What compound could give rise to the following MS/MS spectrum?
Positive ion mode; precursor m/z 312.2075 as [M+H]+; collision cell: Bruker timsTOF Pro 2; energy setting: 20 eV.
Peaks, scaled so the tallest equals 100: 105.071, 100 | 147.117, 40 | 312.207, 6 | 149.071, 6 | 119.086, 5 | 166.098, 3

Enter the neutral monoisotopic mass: 311.1998
Precursor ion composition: C19H26N3O+
Base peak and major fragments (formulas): 149.071 C8H9N2O+; 147.117 C11H15+; 119.086 C9H11+; 105.071 C8H9+
Formula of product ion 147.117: C11H15+
Interpret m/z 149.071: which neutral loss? C11H17N
What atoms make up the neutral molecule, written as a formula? C19H25N3O
rdbe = 9
Notes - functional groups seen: amide; benzene ring; pyrazole
Can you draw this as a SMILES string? CC(C)Cc1ccccc1CNC(=O)c1cc(C2CC2)n(C)n1
